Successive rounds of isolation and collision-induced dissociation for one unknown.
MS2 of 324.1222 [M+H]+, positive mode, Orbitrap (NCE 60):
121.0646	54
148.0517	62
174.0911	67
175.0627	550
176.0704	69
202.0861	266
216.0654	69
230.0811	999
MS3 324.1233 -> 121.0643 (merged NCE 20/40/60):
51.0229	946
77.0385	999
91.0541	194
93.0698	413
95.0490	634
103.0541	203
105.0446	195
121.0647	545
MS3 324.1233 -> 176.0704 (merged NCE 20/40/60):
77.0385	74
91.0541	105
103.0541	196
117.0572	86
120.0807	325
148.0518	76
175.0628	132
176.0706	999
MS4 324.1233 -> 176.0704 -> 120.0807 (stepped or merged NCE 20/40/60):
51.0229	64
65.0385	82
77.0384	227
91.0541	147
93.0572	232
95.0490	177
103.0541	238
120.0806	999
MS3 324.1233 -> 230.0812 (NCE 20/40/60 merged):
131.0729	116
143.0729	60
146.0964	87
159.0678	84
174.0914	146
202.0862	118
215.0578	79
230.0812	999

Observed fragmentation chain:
C19H18NO4+ -(C11H9NO3)-> C8H9O+
C19H18NO4+ -(C9H8O2)-> C10H10NO2+ -(C2O2)-> C8H10N+
C19H18NO4+ -(C6H6O)-> C13H12NO3+
What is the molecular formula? C19H17NO4
Best-matching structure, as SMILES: Cc1cc(=O)oc2cc(NC(=O)C(C)Oc3ccccc3)ccc12
Identify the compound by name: N-(4-methyl-2-oxo-2H-chromen-7-yl)-2-phenoxypropanamide
